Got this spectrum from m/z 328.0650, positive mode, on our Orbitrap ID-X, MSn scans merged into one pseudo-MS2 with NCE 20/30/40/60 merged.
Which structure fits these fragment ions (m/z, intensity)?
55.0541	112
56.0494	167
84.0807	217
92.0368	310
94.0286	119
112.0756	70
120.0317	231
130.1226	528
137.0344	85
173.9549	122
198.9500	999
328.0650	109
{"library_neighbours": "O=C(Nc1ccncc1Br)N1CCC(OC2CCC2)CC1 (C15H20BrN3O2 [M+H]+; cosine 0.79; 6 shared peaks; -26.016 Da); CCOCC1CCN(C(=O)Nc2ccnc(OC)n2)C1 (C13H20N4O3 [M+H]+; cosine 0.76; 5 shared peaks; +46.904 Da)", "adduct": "[M+H]+", "formula": "C13H18BrN3O2", "fragments": "198.9500 C6H4BrN2O+, 130.1226 C7H16NO+, 92.0368 C5H4N2+", "rdbe": "6", "name": "N-(3-bromopyridin-4-yl)-3-(ethoxymethyl)pyrrolidine-1-carboxamide", "smiles": "CCOCC1CCN(C(=O)Nc2ccncc2Br)C1"}
